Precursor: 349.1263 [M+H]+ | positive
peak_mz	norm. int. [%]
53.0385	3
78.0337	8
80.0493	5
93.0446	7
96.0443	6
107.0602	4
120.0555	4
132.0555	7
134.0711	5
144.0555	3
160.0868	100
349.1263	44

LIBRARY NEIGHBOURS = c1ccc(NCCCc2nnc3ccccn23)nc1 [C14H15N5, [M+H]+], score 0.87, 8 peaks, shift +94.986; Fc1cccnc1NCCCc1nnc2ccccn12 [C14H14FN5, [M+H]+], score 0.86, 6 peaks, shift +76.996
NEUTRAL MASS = 348.1198
FORMULA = C17H15F3N4O
FRAGMENTS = 160.0868 C9H10N3+, 134.0711 C7H8N3+, 132.0555 C7H6N3+, 120.0555 C6H6N3+
SMILES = C(F)(F)(F)c1ccc(C(=O)NCCc2nc3cccnc3n2C)cc1
NAME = N-(2-{3-METHYL-3H-IMIDAZO[4,5-B]PYRIDIN-2-YL}ETHYL)-4-(TRIFLUOROMETHYL)BENZAMIDE
INSTRUMENT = Orbitrap ID-X, MSn scans merged into one pseudo-MS2
COLLISION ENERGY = stepped or merged NCE 20/30/40/45/60
